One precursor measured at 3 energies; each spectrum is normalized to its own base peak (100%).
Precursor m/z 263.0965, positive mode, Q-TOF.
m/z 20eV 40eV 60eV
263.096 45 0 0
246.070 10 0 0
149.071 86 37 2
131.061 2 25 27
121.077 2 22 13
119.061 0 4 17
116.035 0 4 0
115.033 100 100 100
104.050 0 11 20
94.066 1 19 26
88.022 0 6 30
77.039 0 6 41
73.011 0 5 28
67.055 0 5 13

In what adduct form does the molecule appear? [M+H]+
Major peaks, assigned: 246.070 C12H12N3OS+; 149.071 C8H9N2O+; 131.061 C8H7N2+; 121.077 C7H9N2+; 119.061 C7H7N2+; 115.033 C4H7N2S+; 104.050 C7H6N+
Molecular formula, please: C12H14N4OS
2D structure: Cc1csc(NC(=O)c2cncnc2C(C)C)n1
